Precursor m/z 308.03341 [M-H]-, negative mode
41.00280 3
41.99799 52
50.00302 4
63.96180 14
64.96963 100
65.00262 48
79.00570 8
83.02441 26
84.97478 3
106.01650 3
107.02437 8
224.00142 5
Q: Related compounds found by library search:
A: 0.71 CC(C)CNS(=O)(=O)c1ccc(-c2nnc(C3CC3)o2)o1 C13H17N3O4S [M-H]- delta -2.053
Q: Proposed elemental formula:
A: C12H11N3O5S
Q: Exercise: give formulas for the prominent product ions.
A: 107.02437 C5H3N2O-, 83.02441 C3H3N2O-, 65.00262 C4HO-, 64.96963 HO2S-, 63.96180 O2S-
Q: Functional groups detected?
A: sulfonamide; furan
Q: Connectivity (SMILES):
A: Cc1nnc(-c2ccc(S(=O)(=O)NCc3ccco3)o2)o1
Q: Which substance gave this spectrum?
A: N-[(FURAN-2-YL)METHYL]-5-(5-METHYL-1,3,4-OXADIAZOL-2-YL)FURAN-2-SULFONAMIDE
Q: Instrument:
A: Orbitrap ID-X
Q: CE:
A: NCE 60
